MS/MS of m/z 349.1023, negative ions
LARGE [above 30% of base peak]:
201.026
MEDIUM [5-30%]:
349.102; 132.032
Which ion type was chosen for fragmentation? [M-H]-
Formula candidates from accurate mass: C15H13F3N6O (-2.0 ppm), C12H17ClF2N6O2 (+7.5 ppm), C12H16F6N2O3 (+8.8 ppm), C10H13F3N8O3 (+9.4 ppm); 106 CHNOPSFCl formulas within 10 ppm
What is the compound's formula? C15H13F3N6O
Major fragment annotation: 132.032 C5H2N5-
Which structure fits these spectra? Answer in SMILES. CNC(=O)c1cccc(CNc2nc(C(F)(F)F)nc3[nH]cnc23)c1
Library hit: N-methyl-3-({[2-(trifluoromethyl)-9H-purin-6-yl]amino}methyl)benzamide
MS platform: Bruker timsTOF Pro 2
Collision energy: 40 eV
Collision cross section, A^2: 185.0
